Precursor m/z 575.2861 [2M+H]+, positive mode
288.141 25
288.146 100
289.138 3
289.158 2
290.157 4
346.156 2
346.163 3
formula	C14H17N5O2
instrument	Bruker timsTOF Pro 2
collision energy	20 eV
ccs	247.0
